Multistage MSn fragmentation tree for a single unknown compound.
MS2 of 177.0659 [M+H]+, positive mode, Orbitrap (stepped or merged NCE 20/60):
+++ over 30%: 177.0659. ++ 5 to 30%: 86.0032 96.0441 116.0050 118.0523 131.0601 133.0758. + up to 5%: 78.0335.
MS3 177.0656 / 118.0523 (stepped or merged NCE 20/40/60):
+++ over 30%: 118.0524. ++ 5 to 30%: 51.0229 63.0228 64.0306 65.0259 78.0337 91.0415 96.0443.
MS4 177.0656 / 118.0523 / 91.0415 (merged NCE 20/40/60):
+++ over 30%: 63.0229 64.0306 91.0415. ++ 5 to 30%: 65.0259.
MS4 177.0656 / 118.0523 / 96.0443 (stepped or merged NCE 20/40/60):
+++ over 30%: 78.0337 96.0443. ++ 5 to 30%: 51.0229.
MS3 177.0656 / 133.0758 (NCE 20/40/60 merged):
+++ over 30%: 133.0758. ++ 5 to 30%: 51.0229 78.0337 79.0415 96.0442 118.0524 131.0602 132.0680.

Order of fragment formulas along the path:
C9H9N2O2+, minus C2H3O2 gives C7H6N2+, minus CHN gives C6H5N+
C9H9N2O2+, minus CO2 gives C8H9N2+
formula	C9H8N2O2
smiles	Cc1cnc2cc(C(=O)O)ccn12
name	3-METHYLIMIDAZO[1,2-A]PYRIDINE-7-CARBOXYLIC ACID
